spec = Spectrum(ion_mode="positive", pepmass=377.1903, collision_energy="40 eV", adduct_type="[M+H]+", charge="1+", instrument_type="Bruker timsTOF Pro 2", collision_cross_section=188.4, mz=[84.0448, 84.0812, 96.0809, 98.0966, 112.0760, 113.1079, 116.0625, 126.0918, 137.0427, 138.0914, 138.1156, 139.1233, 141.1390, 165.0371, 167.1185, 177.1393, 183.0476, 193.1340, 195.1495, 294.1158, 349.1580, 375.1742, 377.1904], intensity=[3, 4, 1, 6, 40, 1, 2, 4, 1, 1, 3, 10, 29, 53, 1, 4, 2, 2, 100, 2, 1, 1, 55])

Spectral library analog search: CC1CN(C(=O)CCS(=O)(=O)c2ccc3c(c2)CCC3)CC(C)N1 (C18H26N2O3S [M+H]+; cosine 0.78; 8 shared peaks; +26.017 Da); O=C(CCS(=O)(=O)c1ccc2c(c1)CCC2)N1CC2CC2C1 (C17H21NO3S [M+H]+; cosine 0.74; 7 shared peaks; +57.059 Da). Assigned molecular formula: C20H28N2O3S. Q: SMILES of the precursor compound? O=C(CCS(=O)(=O)c1ccc2c(c1)CCC2)N1CCCN2CCCC2C1.
